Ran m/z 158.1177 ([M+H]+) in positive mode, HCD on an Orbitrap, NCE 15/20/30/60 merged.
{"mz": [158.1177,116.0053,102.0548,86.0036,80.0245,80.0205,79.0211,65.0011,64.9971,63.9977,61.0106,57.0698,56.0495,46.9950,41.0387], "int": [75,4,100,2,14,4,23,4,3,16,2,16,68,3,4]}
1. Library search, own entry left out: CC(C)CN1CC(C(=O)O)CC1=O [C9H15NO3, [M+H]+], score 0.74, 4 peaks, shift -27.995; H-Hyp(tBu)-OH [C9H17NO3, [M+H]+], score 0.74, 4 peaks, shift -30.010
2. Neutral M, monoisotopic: 157.1103
3. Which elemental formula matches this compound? C8H15NO2
4. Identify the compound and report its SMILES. CC(C)(C)N1CCC1C(=O)O
